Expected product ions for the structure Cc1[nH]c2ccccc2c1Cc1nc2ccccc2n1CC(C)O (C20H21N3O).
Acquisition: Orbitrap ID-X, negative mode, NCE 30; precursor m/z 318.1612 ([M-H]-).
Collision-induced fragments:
strong (>30%): 131.0610 274.1351
medium (5-30%): 259.1117 260.1192 288.1144 318.1615
